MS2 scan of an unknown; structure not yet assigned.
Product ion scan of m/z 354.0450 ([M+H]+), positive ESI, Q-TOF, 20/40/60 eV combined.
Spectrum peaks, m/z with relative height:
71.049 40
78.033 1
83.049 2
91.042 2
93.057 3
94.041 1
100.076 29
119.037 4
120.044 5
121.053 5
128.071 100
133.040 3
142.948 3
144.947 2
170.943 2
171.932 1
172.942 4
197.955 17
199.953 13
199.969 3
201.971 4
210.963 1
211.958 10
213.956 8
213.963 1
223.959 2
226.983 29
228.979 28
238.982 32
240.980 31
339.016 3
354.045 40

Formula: C14H16BrN3O3
Rdbe: 8
Smiles: COc1ccc(Br)cc1-c1noc(C2OCCC2CN)n1
Name: 1-[(2S,3S)-2-[3-(5-bromo-2-methoxyphenyl)-1,2,4-oxadiazol-5-yl]oxolan-3-yl]methanamine
